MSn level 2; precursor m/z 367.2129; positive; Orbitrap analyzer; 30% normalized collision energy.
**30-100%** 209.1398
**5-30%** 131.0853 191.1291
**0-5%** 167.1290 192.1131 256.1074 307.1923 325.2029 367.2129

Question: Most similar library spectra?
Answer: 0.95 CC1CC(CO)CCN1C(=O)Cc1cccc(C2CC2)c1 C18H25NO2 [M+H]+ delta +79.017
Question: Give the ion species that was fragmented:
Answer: [M+H]+
Question: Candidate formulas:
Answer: C21H26N4O2 (+0.1 ppm), C13H28ClFN8O (-0.7 ppm), C18H35FO2S2 (-1.7 ppm); 22 CHNOPSFCl formulas within 5 ppm
Question: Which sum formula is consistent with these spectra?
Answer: C21H26N4O2
Question: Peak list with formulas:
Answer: 209.1398 C10H17N4O+, 191.1291 C10H15N4+, 131.0853 C10H11+
Question: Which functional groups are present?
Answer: amide, benzene ring, piperidine, pyrazole
Question: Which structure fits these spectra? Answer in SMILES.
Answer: CC(=O)Nc1cn[nH]c1C1CCCN(C(=O)C2CCCc3ccccc32)C1
Question: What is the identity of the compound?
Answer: N-{3-[1-(1,2,3,4-tetrahydronaphthalene-1-carbonyl)piperidin-3-yl]-1H-pyrazol-4-yl}acetamide
